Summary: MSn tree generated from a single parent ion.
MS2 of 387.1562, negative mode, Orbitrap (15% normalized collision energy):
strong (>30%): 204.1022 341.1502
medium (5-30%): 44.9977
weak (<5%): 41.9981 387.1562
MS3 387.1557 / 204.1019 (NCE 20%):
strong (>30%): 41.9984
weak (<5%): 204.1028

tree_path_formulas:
C20H23N2O6-, minus C8H9NO4 gives C12H14NO2-
Adduct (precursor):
[M+HCOO]-
Which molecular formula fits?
C19H22N2O4
Candidate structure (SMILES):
CC(O)(CCc1ccccc1)CNC(=O)Nc1ccc2c(c1)OCO2
